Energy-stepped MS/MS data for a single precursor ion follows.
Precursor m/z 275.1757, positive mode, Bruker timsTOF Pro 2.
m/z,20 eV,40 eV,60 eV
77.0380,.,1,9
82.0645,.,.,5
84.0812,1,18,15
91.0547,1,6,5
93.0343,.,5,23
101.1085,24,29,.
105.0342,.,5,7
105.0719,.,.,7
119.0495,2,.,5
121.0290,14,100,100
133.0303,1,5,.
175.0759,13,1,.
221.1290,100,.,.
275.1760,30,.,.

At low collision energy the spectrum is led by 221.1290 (C12H17N2O2+); at high energy, 121.0290 (C7H5O2+) takes over.
Fragmented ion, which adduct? [M+H]+. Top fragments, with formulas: 221.1290 C12H17N2O2+, 175.0759 C11H11O2+, 121.0290 C7H5O2+, 101.1085 C5H13N2+, 93.0343 C6H5O+, 84.0812 C5H10N+. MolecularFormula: C16H22N2O2. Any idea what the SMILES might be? NCC1CCN(C(=O)c2ccccc2OCC2CC2)C1.
